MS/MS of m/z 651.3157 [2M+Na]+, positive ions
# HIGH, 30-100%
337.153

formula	C18H22N2O3
instrument	Bruker timsTOF Pro 2
collision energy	40 eV
ccs	252.2
